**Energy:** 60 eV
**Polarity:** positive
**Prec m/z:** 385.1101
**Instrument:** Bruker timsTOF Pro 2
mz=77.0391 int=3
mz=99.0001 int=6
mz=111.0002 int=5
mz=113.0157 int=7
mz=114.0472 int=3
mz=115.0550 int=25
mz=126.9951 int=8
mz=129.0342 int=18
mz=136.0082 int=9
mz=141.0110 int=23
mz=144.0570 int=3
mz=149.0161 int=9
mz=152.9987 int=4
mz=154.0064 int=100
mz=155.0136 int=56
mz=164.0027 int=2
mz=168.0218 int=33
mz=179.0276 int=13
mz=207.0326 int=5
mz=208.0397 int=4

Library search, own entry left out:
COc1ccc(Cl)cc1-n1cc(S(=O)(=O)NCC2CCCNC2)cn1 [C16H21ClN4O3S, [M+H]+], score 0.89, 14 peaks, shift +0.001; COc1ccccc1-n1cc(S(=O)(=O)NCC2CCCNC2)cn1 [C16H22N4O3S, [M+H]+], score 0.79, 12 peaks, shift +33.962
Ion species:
[M+H]+
Formula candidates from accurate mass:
C16H21ClN4O3S (+1.4 ppm), C11H23F2O10P (+8.2 ppm), C10H19ClFN8O3P (+9.9 ppm); 167 CHNOPSFCl formulas within 10 ppm
Which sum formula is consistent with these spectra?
C16H21ClN4O3S
Give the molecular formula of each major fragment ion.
154.0064 C5H4N3OS+; 141.0110 C5H5N2OS+; 126.9951 C6H4ClO+; 113.0157 C6H6Cl+; 99.0001 C5H4Cl+
Enter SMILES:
COc1ccc(Cl)cc1-n1cc(S(=O)(=O)N2CCC(N)CC2C)cn1
